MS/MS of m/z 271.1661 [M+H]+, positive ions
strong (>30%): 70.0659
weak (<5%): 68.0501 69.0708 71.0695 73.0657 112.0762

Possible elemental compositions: C14H18N6 (-1.7 ppm), C13H22N2O4 (+3.2 ppm), C13H25ClF2O (+9.7 ppm); 12 CHNOPSFCl formulas within 10 ppm
Identify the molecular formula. C13H22N2O4
Q: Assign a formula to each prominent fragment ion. 70.0659 C4H8N+
Structurally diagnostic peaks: 70.0659 = pyrrolinium (proline/pyrrolidine immonium)
What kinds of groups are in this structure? carboxylic acid; amide; pyrrolidine
Putative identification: 4-[(1-acetylpyrrolidin-2-yl)formamido]-4-methylpentanoic acid
Give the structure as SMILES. CC(=O)N1CCCC1C(=O)NC(C)(C)CCC(=O)O
Instrument: Bruker timsTOF Pro 2
Collision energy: 60 eV
Collision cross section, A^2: 160.7
